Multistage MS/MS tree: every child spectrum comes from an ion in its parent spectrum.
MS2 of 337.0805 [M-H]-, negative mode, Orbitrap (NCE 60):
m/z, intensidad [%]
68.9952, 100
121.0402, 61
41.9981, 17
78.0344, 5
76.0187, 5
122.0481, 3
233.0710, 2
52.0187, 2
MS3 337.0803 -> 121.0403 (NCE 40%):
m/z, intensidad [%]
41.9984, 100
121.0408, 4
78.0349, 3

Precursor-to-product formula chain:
C16H12F3N2O3- -(C10H7F3O2)-> C6H5N2O-
State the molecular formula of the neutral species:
C16H13F3N2O3
What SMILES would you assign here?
O=C(O)c1ccc(C(=O)NC(CC(F)(F)F)c2ccccc2)nc1
